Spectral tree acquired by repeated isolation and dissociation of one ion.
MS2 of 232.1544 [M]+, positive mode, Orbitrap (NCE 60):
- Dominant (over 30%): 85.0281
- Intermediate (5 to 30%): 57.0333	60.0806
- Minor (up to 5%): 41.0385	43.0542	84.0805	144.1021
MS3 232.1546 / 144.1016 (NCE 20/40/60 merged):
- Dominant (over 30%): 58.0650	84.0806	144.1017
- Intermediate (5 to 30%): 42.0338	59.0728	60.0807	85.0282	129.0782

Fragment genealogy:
C11H22NO4+, minus C4H8O2 gives C7H14NO2+
1. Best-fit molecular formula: C11H22NO4+
2. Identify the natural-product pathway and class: Fatty acids / Fatty esters / Fatty acyl carnitines
3. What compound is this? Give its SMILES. CCCC(=O)OC(CC(=O)O)C[N+](C)(C)C
4. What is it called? O-Butanoylcarnitine
5. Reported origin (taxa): Homo sapiens, Caenorhabditis elegans
